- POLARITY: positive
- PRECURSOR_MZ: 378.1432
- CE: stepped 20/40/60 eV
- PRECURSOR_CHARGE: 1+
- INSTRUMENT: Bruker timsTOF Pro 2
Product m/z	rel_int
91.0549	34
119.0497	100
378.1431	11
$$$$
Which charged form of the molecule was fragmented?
[M+H]+
Top-ranked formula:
C19H18F3N3O2
Please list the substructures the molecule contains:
amide; benzene ring; pyridine; piperazine; trifluoromethyl
Output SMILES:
n1cc(C(F)(F)F)ccc1C(=O)N1CCN(C(=O)c2ccc(C)cc2)CC1
Title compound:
1-(4-methylbenzoyl)-4-[5-(trifluoromethyl)pyridine-2-carbonyl]piperazine
